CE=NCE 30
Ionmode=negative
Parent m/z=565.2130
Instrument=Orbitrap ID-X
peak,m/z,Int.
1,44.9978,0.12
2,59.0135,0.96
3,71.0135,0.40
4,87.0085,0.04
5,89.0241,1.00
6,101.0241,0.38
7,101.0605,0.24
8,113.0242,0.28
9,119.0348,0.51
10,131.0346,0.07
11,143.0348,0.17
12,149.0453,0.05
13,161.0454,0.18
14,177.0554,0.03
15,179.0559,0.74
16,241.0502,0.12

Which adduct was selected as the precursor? [M+HCOO]-. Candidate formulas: C18H36ClF3N8S2 (+0.6 ppm), C27H30FN6O2P (-0.8 ppm), C23H36O13 (-1.5 ppm), C21H34F6N4S2 (+3.6 ppm); 180 CHNOPSFCl formulas within 5 ppm. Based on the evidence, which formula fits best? C23H36O13. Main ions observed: 179.0559 C6H11O6-, 119.0348 C4H7O4-, 113.0242 C5H5O3-, 101.0605 C5H9O2-, 101.0241 C4H5O3-, 89.0241 C3H5O3-, 71.0135 C3H3O2-, 59.0135 C2H3O2-. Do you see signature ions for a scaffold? 113.0242 = hexuronic-acid or hexose ring fragment; 59.0135 = acetate or sugar cross-ring ion. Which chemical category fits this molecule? Lipids and lipid-like molecules > Prenol lipids > Terpene glycosides. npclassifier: Terpenoids / Monoterpenoids / Iridoids monoterpenoids. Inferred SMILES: CC(=O)OCC1(O)C(O)CC2C(COC3OC(CO)C(O)C(O)C3O)=COC(OC(=O)CC(C)C)C21. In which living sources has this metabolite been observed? Viburnum suspensum.
